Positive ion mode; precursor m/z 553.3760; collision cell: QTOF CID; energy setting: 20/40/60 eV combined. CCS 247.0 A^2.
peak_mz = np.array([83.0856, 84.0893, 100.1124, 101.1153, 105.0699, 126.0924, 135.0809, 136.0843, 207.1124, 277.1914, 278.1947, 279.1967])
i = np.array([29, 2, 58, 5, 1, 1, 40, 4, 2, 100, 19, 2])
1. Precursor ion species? [2M+H]+
2. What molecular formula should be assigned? C16H24N2O2
3. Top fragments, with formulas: 277.1914 C16H25N2O2+; 135.0809 C9H11O+; 100.1124 C6H14N+; 83.0856 C6H11+
4. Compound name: 3-[(2,2-dimethylcyclopropyl)methyl]-1-[(3-methoxy-4-methylphenyl)methyl]urea
5. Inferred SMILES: COc1cc(CNC(=O)NCC2CC2(C)C)ccc1C
